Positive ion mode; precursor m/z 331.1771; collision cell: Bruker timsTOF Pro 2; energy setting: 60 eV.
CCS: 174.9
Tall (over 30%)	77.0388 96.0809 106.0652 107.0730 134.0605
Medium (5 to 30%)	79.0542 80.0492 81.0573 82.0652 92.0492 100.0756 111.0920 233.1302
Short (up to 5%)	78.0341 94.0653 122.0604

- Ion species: [M+H]+
- What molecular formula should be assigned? C17H22N4O3
- Suggested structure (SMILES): Cc1ccc(CC(=O)N2CCCC(O)(Cc3nc(C)no3)C2)cn1
